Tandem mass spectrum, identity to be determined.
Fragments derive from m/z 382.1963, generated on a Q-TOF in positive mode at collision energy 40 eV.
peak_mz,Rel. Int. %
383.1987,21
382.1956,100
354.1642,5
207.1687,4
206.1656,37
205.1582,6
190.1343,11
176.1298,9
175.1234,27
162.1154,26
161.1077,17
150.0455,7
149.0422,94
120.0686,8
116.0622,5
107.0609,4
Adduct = [M+H]+
Formula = C22H27N3OS
Smiles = CN(CC1CCN(c2ccncc2)CC1)C(=O)C1CCSc2ccccc21
Name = N-methyl-N-{[1-(pyridin-4-yl)piperidin-4-yl]methyl}-3,4-dihydro-2H-1-benzothiopyran-4-carboxamide
